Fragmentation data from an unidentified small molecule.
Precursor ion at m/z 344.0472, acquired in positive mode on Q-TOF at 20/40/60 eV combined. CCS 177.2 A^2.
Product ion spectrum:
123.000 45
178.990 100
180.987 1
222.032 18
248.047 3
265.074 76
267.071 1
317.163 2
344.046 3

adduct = [M+H]+
neutral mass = 343.0394
precursor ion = C13H15ClN3O4S+
fragments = 265.074 C13H14ClN2O2+, 178.990 C9H4ClO2+, 123.000 C7H4Cl+
formula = C13H14ClN3O4S
rdbe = 8
groups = amide; sulfonamide; benzene ring; piperazine; furan; aryl chloride
smiles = NS(=O)(=O)N1CCN(C(=O)c2cc3cc(Cl)ccc3o2)CC1
